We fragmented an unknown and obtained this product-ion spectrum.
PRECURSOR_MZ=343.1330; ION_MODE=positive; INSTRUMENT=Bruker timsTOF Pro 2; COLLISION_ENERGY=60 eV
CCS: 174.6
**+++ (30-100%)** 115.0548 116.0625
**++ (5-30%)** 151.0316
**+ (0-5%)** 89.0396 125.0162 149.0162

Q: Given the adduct [M+H]+, what is the neutral mass? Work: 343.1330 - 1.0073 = 342.1257 Da.
A 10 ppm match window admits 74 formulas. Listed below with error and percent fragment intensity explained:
C13H16F2N6O3 +1.5 ppm, 100%
C16H18N6OS -1.6 ppm, 100%
C10H17F3N6O4 -1.8 ppm, 100%
C18H19ClN4O +2.9 ppm, 100%
C18H27ClS2 +4.2 ppm, 100%
Fragment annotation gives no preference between C18H19ClN4O and C18H27ClS2; C18H19ClN4O is the formula (+2.9 ppm, RDBE 11).
Major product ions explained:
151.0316 C9H8Cl+, loss of C9H12N4O
149.0162 C9H6Cl+, loss of C9H14N4O
116.0625 C9H8+, loss of C9H12ClN4O
115.0548 C9H7+, loss of C9H13ClN4O
Annotated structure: 3-{4-[1-(3-chlorophenyl)cyclopropanecarbonyl]piperazin-1-yl}pyridazine (C18H19ClN4O), O=C(N1CCN(c2cccnn2)CC1)C1(c2cccc(Cl)c2)CC1
